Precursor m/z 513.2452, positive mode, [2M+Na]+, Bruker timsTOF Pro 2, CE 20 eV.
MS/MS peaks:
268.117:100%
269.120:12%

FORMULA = C12H15N5O
